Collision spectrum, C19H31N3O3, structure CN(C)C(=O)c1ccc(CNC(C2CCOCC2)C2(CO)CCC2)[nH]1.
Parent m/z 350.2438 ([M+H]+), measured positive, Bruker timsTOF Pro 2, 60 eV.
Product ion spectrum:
intermediate (5–30 %) | 77.0381 [C6H5+] 79.0539 [C6H7+] 91.0542 [C7H7+] 93.0690 [C7H9+] 105.0697 [C8H9+] 151.0862 [C8H11N2O+]
dominant (> 30 %) | 78.0335 [C5H4N+] 106.0287 [C6H4NO+]
CCS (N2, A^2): 185.8
